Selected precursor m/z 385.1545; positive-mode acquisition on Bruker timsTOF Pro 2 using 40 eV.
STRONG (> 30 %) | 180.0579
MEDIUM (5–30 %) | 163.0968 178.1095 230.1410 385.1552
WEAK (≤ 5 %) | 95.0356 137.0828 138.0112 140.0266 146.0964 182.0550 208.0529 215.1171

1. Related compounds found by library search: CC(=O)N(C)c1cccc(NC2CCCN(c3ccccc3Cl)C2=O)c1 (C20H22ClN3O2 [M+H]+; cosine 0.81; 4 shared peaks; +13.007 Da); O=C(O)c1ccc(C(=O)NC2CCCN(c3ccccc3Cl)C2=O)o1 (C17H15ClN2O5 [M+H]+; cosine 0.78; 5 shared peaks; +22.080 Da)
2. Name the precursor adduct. [M+H]+
3. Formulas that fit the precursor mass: C22H22F2N2S (+0.1 ppm), C19H21ClN6O (+1.8 ppm), C22H25O4P (-4.7 ppm), C13H25ClF4N2O4 (+8.7 ppm); 117 CHNOPSFCl formulas within 10 ppm
4. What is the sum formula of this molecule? C19H21ClN6O
5. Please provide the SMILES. CC(C)c1cc(NC2CCCN(c3ccccc3Cl)C2=O)n2ncnc2n1
6. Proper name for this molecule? 1-(2-chlorophenyl)-3-{[5-(propan-2-yl)-[1,2,4]triazolo[1,5-a]pyrimidin-7-yl]amino}piperidin-2-one
